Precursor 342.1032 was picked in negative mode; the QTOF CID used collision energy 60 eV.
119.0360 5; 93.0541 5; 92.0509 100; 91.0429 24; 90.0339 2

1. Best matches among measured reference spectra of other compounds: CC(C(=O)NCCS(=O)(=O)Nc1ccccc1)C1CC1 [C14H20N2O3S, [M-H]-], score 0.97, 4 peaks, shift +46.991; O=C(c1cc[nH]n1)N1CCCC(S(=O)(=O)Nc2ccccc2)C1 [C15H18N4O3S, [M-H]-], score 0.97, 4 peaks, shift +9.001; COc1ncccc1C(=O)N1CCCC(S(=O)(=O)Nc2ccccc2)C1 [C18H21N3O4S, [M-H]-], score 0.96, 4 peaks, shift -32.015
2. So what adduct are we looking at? [M-H]-
3. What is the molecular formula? C16H17N5O2S
4. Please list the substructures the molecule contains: aniline nitrogen; nitrile; sulfonamide; benzene ring; piperidine
5. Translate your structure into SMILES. N#Cc1nccnc1N1CCCC(S(=O)(=O)Nc2ccccc2)C1
